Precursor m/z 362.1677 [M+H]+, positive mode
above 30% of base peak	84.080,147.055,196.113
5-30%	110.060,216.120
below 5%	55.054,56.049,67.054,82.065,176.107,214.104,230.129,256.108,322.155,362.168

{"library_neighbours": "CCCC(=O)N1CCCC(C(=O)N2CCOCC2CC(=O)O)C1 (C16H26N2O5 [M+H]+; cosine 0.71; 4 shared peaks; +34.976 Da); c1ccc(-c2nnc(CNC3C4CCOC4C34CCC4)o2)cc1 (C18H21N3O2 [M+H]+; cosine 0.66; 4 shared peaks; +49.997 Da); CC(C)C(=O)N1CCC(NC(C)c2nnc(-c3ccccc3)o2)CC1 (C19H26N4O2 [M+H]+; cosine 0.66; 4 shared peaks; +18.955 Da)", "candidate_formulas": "C19H21F2N3O2 (+0.7 ppm), C24H24ClN (+1.9 ppm), C16H28ClN3O2S (+3.7 ppm); 35 CHNOPSFCl formulas within 5 ppm", "formula": "C19H21F2N3O2", "groups": "amide, benzene ring, piperidine, pyrimidine", "smiles": "O=C(CC1CC(F)(F)C1)N1CCC(n2cnc3ccccc3c2=O)CC1", "instrument": "Orbitrap ID-X", "collision_energy": "30% (normalized)"}
